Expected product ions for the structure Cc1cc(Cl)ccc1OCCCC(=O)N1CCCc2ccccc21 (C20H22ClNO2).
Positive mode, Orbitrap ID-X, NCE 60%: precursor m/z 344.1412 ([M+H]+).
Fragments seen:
# Product m/z	rel_int	label
69.0334	12	C4H5O+
106.0650	11	C7H8N+
118.0651	49	C8H8N+
132.0444	89	C8H6NO+
132.0807	45	C9H10N+
134.0964	12	C9H12N+
142.0651	12	C10H8N+
146.0600	10	C9H8NO+
146.0964	21	C10H12N+
160.0757	73	C10H10NO+
174.0914	15	C11H12NO+
202.1227	100	C13H16NO+
